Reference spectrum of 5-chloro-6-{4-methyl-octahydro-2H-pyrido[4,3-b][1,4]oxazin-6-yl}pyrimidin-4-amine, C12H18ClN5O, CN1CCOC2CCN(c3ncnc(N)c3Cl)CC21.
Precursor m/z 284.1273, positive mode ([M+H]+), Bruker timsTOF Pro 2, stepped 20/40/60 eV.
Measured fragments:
140.107, 6 C8H14NO+; 157.028, 7 C5H6ClN4+; 169.028, 6 C6H6ClN4+; 209.059, 15 C9H10ClN4+; 227.070, 23 C9H12ClN4O+; 284.128, 100 C12H19ClN5O+.
